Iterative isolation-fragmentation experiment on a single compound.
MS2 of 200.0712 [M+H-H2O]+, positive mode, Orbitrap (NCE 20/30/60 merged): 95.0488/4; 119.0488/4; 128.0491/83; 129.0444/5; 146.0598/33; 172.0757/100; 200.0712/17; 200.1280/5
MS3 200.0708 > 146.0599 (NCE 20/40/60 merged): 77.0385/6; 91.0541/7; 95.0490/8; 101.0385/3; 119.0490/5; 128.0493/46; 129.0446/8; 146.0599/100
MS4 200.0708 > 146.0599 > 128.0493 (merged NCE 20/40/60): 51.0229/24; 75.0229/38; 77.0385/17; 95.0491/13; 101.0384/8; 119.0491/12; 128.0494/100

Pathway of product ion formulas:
C12H10NO2+ -(C3H2O)-> C9H8NO+ -(H2O)-> C9H6N+
{"formula": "C12H11NO3", "smiles": "c1(=O)c2ccccc2ccn1C(C)C(=O)O"}
